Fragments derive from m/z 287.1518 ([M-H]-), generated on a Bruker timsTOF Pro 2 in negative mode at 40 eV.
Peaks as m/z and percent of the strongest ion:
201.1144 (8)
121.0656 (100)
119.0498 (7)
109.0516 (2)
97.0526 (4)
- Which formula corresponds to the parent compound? C15H20N4O2
- What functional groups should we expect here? amide; benzene ring
- Inferred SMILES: CCn1nc(C)nc1NC(=O)COc1ccc(C)c(C)c1
